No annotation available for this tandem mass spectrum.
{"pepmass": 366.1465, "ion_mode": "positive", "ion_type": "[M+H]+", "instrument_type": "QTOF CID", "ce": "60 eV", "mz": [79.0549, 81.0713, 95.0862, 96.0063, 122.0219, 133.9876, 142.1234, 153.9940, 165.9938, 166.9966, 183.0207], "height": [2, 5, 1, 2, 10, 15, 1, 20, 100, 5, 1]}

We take [M+H]+, so the intact neutral weighs 366.1465 - 1.0073 = 365.1392 Da.
My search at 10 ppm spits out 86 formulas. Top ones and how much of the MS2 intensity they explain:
C17H20FN3O5 +1.4 ppm, 100%
C15H22F3N3O2S +2.0 ppm, 100%
C13H19N9O2S +2.7 ppm, 100%
No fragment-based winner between C15H22F3N3O2S and C17H20FN3O5; C15H22F3N3O2S is assigned (+2.0 ppm, RDBE 5).
The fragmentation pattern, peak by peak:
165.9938 C5H3F3NS+, loss of C10H20N2O2
153.9940 C4H3F3NS+, loss of C11H20N2O2
133.9876 C4H2F2NS+, loss of C11H21FN2O2
81.0713 C6H9+, loss of C9H14F3N3O2S
These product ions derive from CC(C)C1OCCCC1CNC(=O)NCc1nc(C(F)(F)F)cs1, molecular formula C15H22F3N3O2S.
